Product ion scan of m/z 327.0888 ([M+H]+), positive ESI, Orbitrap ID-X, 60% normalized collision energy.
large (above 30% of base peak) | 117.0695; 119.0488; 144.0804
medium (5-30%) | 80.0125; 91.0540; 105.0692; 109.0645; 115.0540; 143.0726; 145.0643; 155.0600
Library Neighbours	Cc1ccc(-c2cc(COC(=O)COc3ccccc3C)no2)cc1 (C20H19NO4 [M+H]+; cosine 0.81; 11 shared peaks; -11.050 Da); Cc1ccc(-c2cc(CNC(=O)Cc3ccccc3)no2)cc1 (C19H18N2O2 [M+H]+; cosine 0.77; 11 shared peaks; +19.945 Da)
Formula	C18H15ClN2O2
Fragments	155.0600 C10H7N2+; 144.0804 C10H10N+; 143.0726 C10H9N+; 119.0488 C8H7O+; 91.0540 C7H7+
Smiles	Cc1ccc(-c2cc(CC(=O)Nc3ccc(Cl)cc3)no2)cc1
